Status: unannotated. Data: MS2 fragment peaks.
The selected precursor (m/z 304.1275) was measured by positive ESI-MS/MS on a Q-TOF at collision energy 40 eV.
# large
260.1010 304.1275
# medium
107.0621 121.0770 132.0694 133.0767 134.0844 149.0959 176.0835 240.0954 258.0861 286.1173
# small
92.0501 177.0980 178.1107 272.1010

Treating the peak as [M+H]+ leaves a neutral of 304.1275 - 1.0073 = 303.1202 Da.
Note: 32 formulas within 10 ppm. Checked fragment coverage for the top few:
C13H16F3N3O2 +2.5 ppm, 98%
C11H13N9O2 +3.3 ppm, 87%
C16H15F2N3O +6.3 ppm, 91%
C9H23FN3O3PS +6.8 ppm, 89%
Formula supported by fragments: C13H16F3N3O2, +2.5 ppm, RDBE 6.
Formulas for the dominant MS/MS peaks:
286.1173 C13H15F3N3O+, loss of water (H2O)
272.1010 C12H13F3N3O+, loss of CH4O
260.1010 C11H13F3N3O+, loss of C2H4O
258.0861 C11H11F3N3O+, loss of C2H6O
134.0844 C8H10N2+, loss of C5H7F3NO2
Q: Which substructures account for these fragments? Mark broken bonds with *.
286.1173 *CCN(CC*)c1cc(CNC(=O)CC(F)(F)F)ccn1
Match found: C13H16F3N3O2 / O=C(CC(F)(F)F)NCc1ccnc(N2CCOCC2)c1
